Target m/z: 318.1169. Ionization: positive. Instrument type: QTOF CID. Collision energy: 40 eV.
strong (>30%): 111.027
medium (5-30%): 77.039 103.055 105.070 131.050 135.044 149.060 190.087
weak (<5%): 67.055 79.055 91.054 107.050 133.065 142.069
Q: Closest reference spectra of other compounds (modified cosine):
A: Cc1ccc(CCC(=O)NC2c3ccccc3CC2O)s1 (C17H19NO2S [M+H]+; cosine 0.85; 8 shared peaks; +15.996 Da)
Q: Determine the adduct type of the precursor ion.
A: [M+H]+
Q: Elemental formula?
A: C17H19NO3S
Q: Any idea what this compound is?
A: 4-(2-{methyl[2-(thiophen-2-yl)ethyl]carbamoyl}ethyl)benzoic acid
Q: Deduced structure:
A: CN(CCc1cccs1)C(=O)CCc1ccc(C(=O)O)cc1
